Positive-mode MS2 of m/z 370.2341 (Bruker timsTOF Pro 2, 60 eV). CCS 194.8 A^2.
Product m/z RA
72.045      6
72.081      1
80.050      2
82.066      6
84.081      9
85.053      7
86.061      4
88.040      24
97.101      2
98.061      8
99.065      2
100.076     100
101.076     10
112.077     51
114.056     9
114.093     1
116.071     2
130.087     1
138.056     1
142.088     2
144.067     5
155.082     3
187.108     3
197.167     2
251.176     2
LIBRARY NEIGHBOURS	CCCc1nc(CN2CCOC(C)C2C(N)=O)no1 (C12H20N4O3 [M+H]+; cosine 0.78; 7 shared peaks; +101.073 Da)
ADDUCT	[M+H]+
CANDIDATE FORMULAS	C18H31N3O5 (+1.2 ppm), C21H30F3NO (-3.0 ppm), C18H32ClN5O (-7.4 ppm), C15H35N3O5S (-7.9 ppm); 37 CHNOPSFCl formulas within 10 ppm
FORMULA	C18H31N3O5
FRAGMENTS	114.056 C5H8NO2+; 112.077 C6H10NO+; 100.076 C5H10NO+; 98.061 C5H8NO+; 88.040 C3H6NO2+; 85.053 C4H7NO+; 84.081 C5H10N+; 82.066 C5H8N+
DIAGNOSTIC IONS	100.076 = methylene-morpholinium
RDBE	5
SMILES	CC1CCC(NC(=O)CN2CCOC(CN(CC(=O)O)C(C)=O)C2)CC1
NAME	2-{N-[(4-{[(4-methylcyclohexyl)carbamoyl]methyl}morpholin-2-yl)methyl]acetamido}acetic acid
